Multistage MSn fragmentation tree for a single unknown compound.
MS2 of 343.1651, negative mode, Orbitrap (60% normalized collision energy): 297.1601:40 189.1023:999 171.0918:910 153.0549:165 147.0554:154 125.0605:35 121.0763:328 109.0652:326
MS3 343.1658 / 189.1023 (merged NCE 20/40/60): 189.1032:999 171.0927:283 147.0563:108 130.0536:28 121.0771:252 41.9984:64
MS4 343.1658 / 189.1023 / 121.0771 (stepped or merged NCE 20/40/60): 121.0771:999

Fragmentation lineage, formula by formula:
C19H23N2O4-, minus C8H10O3 gives C11H13N2O-, minus C4H4O gives C7H9N2-
{"adduct": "[M-H]-", "formula": "C19H24N2O4", "smiles": "Cc1c(NC(=O)C2CC2)cccc1NC(=O)C1CCCCC1C(=O)O"}
